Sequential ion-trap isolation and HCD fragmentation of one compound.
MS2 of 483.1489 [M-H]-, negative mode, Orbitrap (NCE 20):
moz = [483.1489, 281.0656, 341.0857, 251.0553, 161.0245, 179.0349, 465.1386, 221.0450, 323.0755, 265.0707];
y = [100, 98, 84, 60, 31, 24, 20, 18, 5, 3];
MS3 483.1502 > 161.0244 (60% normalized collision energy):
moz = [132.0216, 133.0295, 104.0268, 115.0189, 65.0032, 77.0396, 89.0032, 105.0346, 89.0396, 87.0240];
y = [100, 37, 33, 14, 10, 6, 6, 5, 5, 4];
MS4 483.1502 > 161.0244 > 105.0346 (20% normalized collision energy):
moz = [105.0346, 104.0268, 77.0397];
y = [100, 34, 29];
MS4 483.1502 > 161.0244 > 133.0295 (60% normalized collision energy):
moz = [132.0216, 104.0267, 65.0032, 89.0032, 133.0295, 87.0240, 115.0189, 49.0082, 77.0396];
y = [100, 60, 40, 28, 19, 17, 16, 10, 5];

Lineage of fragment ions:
C22H27O12- -(C13H22O9)-> C9H5O3- -(C2O2)-> C7H5O-
C22H27O12- -(C13H22O9)-> C9H5O3- -(CO)-> C8H5O2-
- Deduce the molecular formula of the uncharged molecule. C22H28O12
- Inferred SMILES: C(C)(COC1OC(COC(=O)C=Cc2ccc(O)c(O)c2)C(O)C(O)C1O)C1(O)COC(=O)C1
